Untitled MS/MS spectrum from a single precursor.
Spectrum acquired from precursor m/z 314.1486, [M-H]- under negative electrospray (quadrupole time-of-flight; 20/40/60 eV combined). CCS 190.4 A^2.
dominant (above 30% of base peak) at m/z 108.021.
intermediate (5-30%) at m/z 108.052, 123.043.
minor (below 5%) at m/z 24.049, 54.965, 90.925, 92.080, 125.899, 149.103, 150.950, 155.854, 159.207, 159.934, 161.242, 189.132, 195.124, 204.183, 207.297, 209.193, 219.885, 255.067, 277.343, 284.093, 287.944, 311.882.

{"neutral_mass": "315.1583", "fragments": "123.043 C7H7O2-", "formula": "C17H21N3O3", "smiles": "c1(OCCC(=O)Nc2c3c(nn2C)CCC3)ccccc1OC"}
